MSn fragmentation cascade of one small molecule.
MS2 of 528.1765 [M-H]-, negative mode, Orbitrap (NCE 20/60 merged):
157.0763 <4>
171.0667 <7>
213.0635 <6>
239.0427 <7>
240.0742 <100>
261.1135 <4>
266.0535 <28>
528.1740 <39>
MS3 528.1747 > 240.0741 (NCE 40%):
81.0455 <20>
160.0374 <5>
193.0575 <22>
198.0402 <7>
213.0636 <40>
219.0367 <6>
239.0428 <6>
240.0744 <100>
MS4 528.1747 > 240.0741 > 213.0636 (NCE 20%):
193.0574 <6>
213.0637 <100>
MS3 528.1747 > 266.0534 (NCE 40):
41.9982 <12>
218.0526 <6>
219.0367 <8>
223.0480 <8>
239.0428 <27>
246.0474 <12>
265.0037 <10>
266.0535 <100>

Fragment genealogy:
C28H21F3N7O- -(C17H12N4O)-> C11H9F3N3- -(CHN)-> C10H8F3N2-
FORMULA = C28H22F3N7O
CLASS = Anilides
SMILES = Cc1cn(-c2cc(NC(=O)c3ccc(C)c(Nc4nccc(-c5cccnc5)n4)c3)cc(C(F)(F)F)c2)cn1
NAME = Nilotinib
